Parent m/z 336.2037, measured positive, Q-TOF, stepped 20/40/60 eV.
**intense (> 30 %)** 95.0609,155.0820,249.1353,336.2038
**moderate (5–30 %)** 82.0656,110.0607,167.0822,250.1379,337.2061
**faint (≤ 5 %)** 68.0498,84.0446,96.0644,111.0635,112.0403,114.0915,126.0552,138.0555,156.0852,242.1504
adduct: [M+H]+
precursor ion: C16H26N5O3+
formula: C16H25N5O3
smiles: Cc1n[nH]cc1CNC(=O)C1CC(=O)N(CCN2CCOCC2)C1
